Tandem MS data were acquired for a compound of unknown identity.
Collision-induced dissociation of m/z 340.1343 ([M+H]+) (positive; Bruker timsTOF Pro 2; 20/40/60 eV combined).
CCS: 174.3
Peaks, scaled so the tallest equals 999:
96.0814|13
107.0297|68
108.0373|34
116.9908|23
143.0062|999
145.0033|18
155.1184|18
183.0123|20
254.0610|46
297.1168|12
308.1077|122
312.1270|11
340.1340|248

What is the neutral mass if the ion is [M+H]+? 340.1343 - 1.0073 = 339.1270 Da.
Of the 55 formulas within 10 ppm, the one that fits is C15H19ClFN5O (+2.4 ppm, RDBE 8).
With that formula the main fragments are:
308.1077 C14H16ClFN5+, loss of methanol (CH4O)
254.0610 C10H10ClFN5+, loss of C5H10O
143.0062 C7H5ClF+, loss of C8H15N5O
108.0373 C7H5F+, loss of C8H15ClN5O
107.0297 C7H4F+, loss of C8H16ClN5O
Substructures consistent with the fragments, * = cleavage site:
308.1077 *CC1CCCN(c2nnnn2Cc2ccc(F)c(Cl)c2)C1
143.0062 *Cc1ccc(F)c(Cl)c1
108.0373 *Cc1ccc(F)c(*)c1
107.0297 *Cc1ccc(F)c(*)c1
Structure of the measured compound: 1-{1-[(3-chloro-4-fluorophenyl)methyl]-1H-1,2,3,4-tetrazol-5-yl}-3-(methoxymethyl)piperidine, C15H19ClFN5O, COCC1CCCN(c2nnnn2Cc2ccc(F)c(Cl)c2)C1.
